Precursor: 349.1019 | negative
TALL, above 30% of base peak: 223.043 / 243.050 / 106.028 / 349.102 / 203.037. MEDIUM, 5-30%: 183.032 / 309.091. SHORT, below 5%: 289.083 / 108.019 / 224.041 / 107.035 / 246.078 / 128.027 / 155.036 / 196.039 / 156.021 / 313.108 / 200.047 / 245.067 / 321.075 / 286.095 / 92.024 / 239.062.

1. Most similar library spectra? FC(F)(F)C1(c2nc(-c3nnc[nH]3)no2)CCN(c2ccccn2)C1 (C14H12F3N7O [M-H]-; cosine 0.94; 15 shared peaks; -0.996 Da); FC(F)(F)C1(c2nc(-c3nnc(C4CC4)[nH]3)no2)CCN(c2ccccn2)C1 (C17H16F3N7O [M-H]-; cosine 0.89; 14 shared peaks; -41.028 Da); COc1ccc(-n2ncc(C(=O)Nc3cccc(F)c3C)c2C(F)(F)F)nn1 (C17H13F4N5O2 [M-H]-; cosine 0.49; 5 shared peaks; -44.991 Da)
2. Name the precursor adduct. [M-H]-
3. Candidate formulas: C17H19FN2O3S (-2.5 ppm), C9H18ClF3N6O3 (+3.1 ppm), C15H13F3N6O (-3.2 ppm), C10H19FN8OS2 (-4.4 ppm), C11H25F2N2O2PS2 (+8.2 ppm); 105 CHNOPSFCl formulas within 10 ppm
4. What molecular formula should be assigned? C15H13F3N6O
5. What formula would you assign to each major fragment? 309.091 C15H10FN6O-, 289.083 C15H9N6O-, 243.050 C9H6F3N4O-, 224.041 C8H4F2N5O-, 223.043 C9H5F2N4O-, 203.037 C9H4FN4O-, 183.032 C9H3N4O-, 107.035 C4H3N4-
6. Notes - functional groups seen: pyridine, pyrrolidine, imidazole, trifluoromethyl
7. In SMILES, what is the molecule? FC(F)(F)C1(c2nc(-c3ncc[nH]3)no2)CCN(c2ccccn2)C1
8. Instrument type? Bruker timsTOF Pro 2
9. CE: stepped 20/40/60 eV
10. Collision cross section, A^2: 184.1
